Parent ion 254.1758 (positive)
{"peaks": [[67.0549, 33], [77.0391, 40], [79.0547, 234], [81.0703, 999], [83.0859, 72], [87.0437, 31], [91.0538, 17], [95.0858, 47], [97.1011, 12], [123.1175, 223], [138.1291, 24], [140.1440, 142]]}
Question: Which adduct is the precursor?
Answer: [M+H]+
Question: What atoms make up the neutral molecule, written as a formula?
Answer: C14H23NO3
Question: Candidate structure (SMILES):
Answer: O=C(NC1CC1C1CCCCC1)C1(O)CCOC1
Question: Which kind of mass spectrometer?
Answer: Bruker timsTOF Pro 2
Question: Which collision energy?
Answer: 40 eV
Question: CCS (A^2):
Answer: 166.5
